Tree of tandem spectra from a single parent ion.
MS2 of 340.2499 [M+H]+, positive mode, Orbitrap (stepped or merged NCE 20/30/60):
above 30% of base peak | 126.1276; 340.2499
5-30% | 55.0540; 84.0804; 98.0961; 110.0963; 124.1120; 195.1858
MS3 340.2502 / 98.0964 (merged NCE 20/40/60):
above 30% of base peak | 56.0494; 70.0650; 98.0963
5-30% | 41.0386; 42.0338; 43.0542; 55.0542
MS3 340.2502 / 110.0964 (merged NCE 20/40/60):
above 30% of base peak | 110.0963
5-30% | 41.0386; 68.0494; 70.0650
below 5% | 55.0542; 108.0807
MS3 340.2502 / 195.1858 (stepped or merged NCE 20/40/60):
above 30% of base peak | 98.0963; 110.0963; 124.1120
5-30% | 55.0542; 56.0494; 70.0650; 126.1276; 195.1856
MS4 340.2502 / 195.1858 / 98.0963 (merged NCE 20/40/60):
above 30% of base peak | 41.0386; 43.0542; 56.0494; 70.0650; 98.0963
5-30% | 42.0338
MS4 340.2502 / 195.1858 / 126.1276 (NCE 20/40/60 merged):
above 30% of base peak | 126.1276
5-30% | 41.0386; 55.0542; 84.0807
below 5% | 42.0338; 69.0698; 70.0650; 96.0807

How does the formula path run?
C20H30N5+, minus C14H18N4 gives C6H12N+
C20H30N5+, minus C13H18N4 gives C7H12N+
C20H30N5+, minus C8H7N3 gives C12H23N2+, minus C6H11N gives C6H12N+
C20H30N5+, minus C8H7N3 gives C12H23N2+, minus C4H7N gives C8H16N+
Question: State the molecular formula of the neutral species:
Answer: C20H29N5
Question: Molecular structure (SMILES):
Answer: CCCN1CCC(N2CCCC2c2nc(-c3ccccc3)n[nH]2)CC1
Question: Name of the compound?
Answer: 4-[2-(5-PHENYL-4H-1,2,4-TRIAZOL-3-YL)PYRROLIDIN-1-YL]-1-PROPYLPIPERIDINE
